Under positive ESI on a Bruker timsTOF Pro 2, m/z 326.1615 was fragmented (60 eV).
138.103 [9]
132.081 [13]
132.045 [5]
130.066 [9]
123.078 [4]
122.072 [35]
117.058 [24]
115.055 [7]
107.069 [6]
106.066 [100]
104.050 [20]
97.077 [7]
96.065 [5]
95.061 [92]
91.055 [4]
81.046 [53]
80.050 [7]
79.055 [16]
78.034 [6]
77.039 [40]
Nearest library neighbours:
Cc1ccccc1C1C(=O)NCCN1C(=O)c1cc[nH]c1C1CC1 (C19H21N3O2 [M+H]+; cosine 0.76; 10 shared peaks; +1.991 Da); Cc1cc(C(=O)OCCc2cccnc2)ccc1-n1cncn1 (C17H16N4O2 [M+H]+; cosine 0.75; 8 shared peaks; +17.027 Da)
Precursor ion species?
[M+H]+
Candidate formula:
C17H19N5O2
What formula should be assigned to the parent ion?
C17H20N5O2+
Structurally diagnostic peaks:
77.039 = phenyl
Compound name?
6-methyl-2-(methylamino)-N-(2-oxo-1-phenylpyrrolidin-3-yl)pyrimidine-4-carboxamide
Suggested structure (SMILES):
CNc1nc(C)cc(C(=O)NC2CCN(c3ccccc3)C2=O)n1
